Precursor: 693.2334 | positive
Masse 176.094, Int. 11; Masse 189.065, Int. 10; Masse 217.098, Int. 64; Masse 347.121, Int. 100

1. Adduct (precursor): [2M+H]+
2. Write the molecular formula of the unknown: C18H16F2N2O3
3. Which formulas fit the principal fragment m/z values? 189.065 C10H9N2O2+
4. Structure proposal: c1cc(NC(=O)COc2ccc(F)c(F)c2)cc2c1N(C)C(=O)CC2
5. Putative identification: 2-(3,4-difluorophenoxy)-N-(1-methyl-2-oxo-1,2,3,4-tetrahydroquinolin-6-yl)acetamide
6. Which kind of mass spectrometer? Bruker timsTOF Pro 2
7. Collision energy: 60 eV
8. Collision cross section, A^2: 289.2
